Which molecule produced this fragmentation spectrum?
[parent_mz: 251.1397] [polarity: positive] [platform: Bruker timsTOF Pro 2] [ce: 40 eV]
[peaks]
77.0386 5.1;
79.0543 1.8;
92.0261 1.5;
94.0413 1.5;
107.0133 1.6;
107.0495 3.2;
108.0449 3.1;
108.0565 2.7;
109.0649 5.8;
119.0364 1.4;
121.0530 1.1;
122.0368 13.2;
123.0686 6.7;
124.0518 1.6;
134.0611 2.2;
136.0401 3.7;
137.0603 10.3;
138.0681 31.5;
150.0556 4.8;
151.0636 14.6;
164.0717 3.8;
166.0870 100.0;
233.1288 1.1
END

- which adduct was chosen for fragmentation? [M+H]+
- How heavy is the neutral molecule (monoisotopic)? 250.1317
- Which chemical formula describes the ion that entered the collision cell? C13H19N2O3+
- Key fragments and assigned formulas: 166.0870 C9H12NO2+, 151.0636 C8H9NO2+, 138.0681 C8H10O2+
- Fragment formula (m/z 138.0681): C8H10O2+
- Going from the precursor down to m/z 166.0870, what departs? C4H7NO
- Anything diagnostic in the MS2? 77.0386 = phenyl
- Best-fit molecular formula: C13H18N2O3
- Calculate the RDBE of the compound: 6
- Detected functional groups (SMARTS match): lactam; methoxy; secondary amine; benzene ring
- Molecular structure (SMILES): CNC1CCN(c2cc(OC)cc(OC)c2)C1=O
